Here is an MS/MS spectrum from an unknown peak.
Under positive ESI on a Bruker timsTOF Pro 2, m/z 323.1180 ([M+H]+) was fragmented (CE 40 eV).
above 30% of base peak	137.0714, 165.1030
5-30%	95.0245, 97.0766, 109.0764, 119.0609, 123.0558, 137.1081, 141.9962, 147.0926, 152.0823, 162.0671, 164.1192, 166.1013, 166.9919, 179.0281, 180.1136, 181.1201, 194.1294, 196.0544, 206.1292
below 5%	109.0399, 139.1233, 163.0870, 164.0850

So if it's [M+H]+, the molecule itself is 323.1180 - 1.0073 = 322.1107 Da.
My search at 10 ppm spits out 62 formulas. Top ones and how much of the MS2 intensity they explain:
C9H13F3N8O2 -2.0 ppm, 97%
C14H18N4O3S +2.4 ppm, 100%
C10H17F2N6O2P -3.5 ppm, 98%
C12H20FN2O5P +4.2 ppm, 99%
C12H15FN8S -5.3 ppm, 97%
Assigned: C14H18N4O3S; ppm error +2.4; rings + double bonds 8.
Observed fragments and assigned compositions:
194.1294 C10H16N3O+, loss of C4H3NO2S
165.1030 C9H13N2O+, loss of C5H6N2O2S
152.0823 C7H10N3O+, loss of C7H9NO2S
137.0714 C7H9N2O+, loss of C7H10N2O2S
123.0558 C6H7N2O+, loss of C8H12N2O2S
On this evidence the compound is 2-({[1-ethyl-3-(propan-2-yl)-1H-pyrazol-4-yl]formamido}methyl)-1,3-thiazole-4-carboxylic acid (C14H18N4O3S), SMILES OC(=O)c1csc(CNC(=O)c2cn(CC)nc2C(C)C)n1.
